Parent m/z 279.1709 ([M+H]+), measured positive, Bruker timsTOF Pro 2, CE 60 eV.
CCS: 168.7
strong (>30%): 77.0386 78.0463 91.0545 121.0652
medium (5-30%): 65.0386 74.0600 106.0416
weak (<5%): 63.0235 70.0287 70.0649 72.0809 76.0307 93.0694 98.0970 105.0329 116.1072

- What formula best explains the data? C15H22N2O3
- Structure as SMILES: c1(CNC(=O)N2CCOC(CC)C2)cccc(OC)c1
- Identity: 2-ethyl-N-[(3-methoxyphenyl)methyl]morpholine-4-carboxamide
